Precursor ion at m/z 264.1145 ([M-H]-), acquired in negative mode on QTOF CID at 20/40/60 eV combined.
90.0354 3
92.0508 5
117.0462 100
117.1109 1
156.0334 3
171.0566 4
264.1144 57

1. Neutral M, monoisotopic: 265.1215
2. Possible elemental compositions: C16H15N3O (+1.0 ppm), C9H12FN9 (+6.8 ppm), C10H20ClN3O3 (+9.3 ppm), C9H20N3O4P (+9.9 ppm); 13 CHNOPSFCl formulas within 10 ppm
3. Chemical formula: C16H15N3O
4. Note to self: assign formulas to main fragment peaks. 171.0566 C10H7N2O-, 156.0334 C9H4N2O-, 117.0462 C7H5N2-, 92.0508 C6H6N-
5. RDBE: 11
6. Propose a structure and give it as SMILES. c1(C#N)cccc(NC(=O)C(C)Nc2ccccc2)c1
